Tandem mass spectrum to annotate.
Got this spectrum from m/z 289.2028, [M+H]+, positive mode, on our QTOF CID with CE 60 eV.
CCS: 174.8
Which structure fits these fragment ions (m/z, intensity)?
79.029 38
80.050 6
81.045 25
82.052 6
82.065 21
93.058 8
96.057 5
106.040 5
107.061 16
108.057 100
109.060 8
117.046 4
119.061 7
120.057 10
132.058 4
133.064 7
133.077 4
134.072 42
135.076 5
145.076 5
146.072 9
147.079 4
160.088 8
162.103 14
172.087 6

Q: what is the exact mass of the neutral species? 288.1950
Formula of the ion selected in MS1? C16H25N4O+
Note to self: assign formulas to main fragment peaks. 134.072 C7H8N3+, 108.057 C5H6N3+, 79.029 C4H3N2+
Which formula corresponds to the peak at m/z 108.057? C5H6N3+
Neutral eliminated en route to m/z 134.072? C9H17NO
What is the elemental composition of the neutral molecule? C16H24N4O
RDB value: 7
Functional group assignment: amide; piperidine
Translate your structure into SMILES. O=C(NC1CCCCC1)C1CCN(c2cnccn2)CC1
